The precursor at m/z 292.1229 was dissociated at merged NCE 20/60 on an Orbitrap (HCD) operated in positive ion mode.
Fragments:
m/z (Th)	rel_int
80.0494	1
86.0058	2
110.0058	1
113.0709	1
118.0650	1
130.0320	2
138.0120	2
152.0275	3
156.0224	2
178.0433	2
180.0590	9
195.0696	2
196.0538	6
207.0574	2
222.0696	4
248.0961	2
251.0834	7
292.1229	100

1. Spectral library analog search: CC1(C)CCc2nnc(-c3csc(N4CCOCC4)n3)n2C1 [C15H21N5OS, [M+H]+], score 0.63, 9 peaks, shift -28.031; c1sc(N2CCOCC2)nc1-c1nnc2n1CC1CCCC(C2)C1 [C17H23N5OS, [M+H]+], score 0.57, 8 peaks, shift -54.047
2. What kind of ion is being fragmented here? [M+H]+
3. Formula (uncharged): C13H17N5OS
4. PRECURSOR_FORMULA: C13H18N5OS+
5. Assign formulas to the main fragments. 251.0834 C10H13N5OS+
6. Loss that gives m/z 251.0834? C3H5
7. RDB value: 8
8. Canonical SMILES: C1CCCc2nnc(-c3csc(N4CCOCC4)n3)n21
9. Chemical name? 4-(4-{5H,6H,7H,8H-[1,2,4]triazolo[4,3-a]pyridin-3-yl}-1,3-thiazol-2-yl)morpholine
